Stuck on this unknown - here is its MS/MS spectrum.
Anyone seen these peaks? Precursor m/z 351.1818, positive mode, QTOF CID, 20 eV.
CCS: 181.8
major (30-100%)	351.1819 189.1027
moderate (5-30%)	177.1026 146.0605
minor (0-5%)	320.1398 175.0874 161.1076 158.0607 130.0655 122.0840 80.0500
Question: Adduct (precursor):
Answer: [M+H]+
Question: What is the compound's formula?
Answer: C20H22N4O2
Question: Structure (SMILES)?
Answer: COc1cc(CNCC2CC(=O)N(C)C2c2ccncc2)ccc1C#N
